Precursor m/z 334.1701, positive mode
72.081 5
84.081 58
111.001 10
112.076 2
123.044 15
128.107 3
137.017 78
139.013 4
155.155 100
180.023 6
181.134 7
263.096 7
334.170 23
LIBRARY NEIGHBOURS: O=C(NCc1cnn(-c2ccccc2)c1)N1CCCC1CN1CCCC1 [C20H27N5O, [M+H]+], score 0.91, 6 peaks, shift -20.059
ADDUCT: [M+H]+
FORMULA: C16H23N5OS
FRAGMENTS: 263.096 C12H15N4OS+, 181.134 C10H17N2O+, 180.023 C7H6N3OS+, 155.155 C9H19N2+, 137.017 C6H5N2S+, 84.081 C5H10N+, 72.081 C4H10N+
SMILES: O=C(NCc1cn2ccsc2n1)N1CCCC1CN1CCCC1
INSTRUMENT: Bruker timsTOF Pro 2
COLLISION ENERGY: 20/40/60 eV combined
CCS: 180.7
